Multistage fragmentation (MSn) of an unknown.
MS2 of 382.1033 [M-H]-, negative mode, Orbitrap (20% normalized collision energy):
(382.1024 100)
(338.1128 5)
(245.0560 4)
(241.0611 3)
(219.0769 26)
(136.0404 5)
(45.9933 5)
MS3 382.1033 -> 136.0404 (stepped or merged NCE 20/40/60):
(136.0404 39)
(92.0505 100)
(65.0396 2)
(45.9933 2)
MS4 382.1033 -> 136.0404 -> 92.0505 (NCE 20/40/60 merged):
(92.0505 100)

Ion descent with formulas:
C19H16N3O6- -(C12H10N2O4)-> C7H6NO2- -(CO2)-> C6H6N-
{"formula": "C19H17N3O6", "smiles": "O=C(O)c1ccccc1NC(=O)C1CCCN1C(=O)c1ccc([N+](=O)[O-])cc1"}
